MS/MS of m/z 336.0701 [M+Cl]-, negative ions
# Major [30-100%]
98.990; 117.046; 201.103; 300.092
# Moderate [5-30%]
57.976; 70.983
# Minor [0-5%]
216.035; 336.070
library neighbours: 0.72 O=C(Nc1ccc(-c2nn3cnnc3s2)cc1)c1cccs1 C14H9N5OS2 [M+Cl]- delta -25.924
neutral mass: 301.0997
candidate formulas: C9H10F3N9 (-1.4 ppm), C11H13F6N3 (-2.2 ppm), C14H15N5OS (+3.2 ppm); 19 CHNOPSFCl formulas within 5 ppm
formula: C14H15N5OS
fragments: 300.092 C14H14N5OS-
smiles: CC(C)CC(=O)Nc1cccc(-c2nn3cnnc3s2)c1
instrument: Orbitrap ID-X, MSn scans merged into one pseudo-MS2
collision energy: stepped or merged NCE 15/20/40/60
